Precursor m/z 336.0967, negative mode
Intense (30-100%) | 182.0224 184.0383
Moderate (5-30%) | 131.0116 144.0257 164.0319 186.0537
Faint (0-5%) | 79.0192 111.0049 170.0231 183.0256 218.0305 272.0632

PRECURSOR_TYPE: [M-H]-. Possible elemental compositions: C16H14F3N3O2 (+0.5 ppm), C12H24N3O2PS2 (-2.3 ppm), C8H18F3N5O4S (+2.4 ppm), C8H22Cl2FN7S (+6.3 ppm), C11H20F4NO4P (-7.8 ppm); 72 CHNOPSFCl formulas within 10 ppm. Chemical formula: C16H14F3N3O2. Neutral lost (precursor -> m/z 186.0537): C7H6N2O2. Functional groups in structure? amide; benzene ring; aryl fluoride. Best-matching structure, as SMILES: Cc1n[nH]c(=O)c(C(=O)N2CCCc3c2cc(F)c(F)c3F)c1C. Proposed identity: 5,6-dimethyl-4-(5,6,7-trifluoro-1,2,3,4-tetrahydroquinoline-1-carbonyl)-2,3-dihydropyridazin-3-one. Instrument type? Bruker timsTOF Pro 2. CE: 60 eV. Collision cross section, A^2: 172.5.
